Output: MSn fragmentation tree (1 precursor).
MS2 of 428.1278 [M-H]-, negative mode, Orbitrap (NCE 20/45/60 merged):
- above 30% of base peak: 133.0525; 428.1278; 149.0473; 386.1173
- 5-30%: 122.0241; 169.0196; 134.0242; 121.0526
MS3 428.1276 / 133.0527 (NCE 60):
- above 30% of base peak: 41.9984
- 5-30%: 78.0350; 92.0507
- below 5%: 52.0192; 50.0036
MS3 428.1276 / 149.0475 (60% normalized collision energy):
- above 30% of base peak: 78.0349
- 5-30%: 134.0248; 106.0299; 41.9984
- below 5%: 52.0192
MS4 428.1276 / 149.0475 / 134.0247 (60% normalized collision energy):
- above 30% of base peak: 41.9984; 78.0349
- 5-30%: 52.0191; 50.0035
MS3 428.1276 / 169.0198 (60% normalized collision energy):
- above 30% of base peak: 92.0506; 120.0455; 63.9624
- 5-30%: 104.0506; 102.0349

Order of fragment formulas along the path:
C21H22N3O5S-, minus C13H15N2O4S gives C8H7NO-
C21H22N3O5S-, minus C13H15N2O3S gives C8H7NO2-, minus CH3 gives C7H4NO2-
C21H22N3O5S-, minus C14H15N2O3 gives C7H7NO2S-
1. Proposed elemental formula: C21H23N3O5S
2. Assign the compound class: Benzenoids > Benzene and substituted derivatives
3. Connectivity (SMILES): COc1ccc2c(c1)C1(CCN(S(=O)(=O)c3ccc(NC(C)=O)cc3)C1)C(=O)N2C
4. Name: N-[4-({5-METHOXY-1-METHYL-2-OXO-1,2-DIHYDROSPIRO[INDOLE-3,3'-PYRROLIDIN]-1'-YL}SULFONYL)PHENYL]ACETAMIDE
